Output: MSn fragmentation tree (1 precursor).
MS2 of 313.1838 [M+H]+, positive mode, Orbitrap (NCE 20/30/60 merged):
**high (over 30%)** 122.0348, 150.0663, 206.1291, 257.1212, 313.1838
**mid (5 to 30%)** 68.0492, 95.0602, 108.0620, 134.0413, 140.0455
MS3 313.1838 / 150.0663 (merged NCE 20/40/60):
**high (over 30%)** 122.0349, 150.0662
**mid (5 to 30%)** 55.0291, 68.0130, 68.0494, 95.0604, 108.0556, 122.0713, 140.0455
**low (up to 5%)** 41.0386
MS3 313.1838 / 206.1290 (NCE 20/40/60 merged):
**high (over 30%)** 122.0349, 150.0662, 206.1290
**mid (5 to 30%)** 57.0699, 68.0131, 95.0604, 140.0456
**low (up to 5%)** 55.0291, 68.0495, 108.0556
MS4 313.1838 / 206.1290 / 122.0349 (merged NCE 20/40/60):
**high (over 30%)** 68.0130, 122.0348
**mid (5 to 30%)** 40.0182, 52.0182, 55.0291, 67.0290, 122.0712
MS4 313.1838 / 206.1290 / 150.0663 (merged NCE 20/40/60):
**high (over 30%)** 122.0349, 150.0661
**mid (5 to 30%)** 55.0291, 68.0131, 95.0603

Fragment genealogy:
C15H23F2N4O+, minus C8H15F2N gives C7H8N3O+
C15H23F2N4O+, minus C4H7F2N gives C11H16N3O+, minus C4H8 gives C7H8N3O+
1. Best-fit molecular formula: C15H22F2N4O
2. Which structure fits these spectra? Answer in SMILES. CCC(C)n1ncc(NC(=O)N2CCC(F)(F)C2)c1C1CC1
